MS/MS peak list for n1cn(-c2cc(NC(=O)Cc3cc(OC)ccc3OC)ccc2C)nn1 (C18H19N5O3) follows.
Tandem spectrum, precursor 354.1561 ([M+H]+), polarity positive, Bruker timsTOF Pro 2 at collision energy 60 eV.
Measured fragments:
	91.055,100% (C7H7+)
	121.066,80% (C8H9O+)
	77.039,48% (C6H5+)
	78.047,25% (C6H6+)
	106.042,14%
	133.064,14% (C9H9O+)
	106.066,14% (C7H8N+)
	107.074,10% (C7H9N+)
Ion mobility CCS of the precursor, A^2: 262.4
